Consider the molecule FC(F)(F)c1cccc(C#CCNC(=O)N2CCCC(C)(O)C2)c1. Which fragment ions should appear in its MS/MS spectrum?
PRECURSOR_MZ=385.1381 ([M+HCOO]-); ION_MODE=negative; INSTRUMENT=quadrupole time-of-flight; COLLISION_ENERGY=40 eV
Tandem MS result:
169.027, 1.00 (C9H4F3-); 224.033, 0.06 (C11H5F3NO-); 225.041, 0.09; 226.049, 0.07 (C11H7F3NO-); 255.075, 0.02 (C12H10F3N2O-); 339.134, 0.02 (C17H18F3N2O2-)
Collision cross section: 191.9
